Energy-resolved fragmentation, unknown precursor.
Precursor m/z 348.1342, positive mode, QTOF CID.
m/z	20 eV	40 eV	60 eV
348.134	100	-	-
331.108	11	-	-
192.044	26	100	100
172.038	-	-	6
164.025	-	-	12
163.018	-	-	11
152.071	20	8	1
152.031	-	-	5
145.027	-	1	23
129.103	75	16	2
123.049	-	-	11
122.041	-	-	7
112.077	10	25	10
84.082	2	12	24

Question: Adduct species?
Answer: [M+H]+
Question: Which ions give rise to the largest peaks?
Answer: 331.108 C15H15F4N2O2+; 152.071 C8H10NO2+; 129.103 C6H13N2O+; 112.077 C6H10NO+; 84.082 C5H10N+
Question: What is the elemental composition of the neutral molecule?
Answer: C15H17F4N3O2
Question: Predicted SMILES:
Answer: NC(=O)C1CCCN(C(=O)CNc2ccc(F)c(C(F)(F)F)c2)C1
